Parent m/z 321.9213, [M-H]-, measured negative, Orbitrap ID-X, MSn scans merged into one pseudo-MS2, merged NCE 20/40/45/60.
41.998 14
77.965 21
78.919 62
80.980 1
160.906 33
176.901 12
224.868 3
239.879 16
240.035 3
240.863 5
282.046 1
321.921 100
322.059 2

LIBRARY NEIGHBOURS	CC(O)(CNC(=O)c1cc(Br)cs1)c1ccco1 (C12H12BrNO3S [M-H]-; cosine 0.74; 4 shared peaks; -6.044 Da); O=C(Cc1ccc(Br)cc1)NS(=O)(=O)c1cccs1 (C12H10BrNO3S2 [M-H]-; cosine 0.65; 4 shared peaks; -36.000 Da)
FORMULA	C9H10BrNO3S2
FRAGMENTS	239.879 C4H3BrNO2S2-; 160.906 C4H2BrS-; 78.919 Br-; 77.965 NO2S-; 41.998 CNO-
DIAGNOSTIC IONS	78.919 = bromide, 41.998 = cyanate
SMILES	CC1(C(=O)NS(=O)(=O)c2cc(Br)cs2)CC1
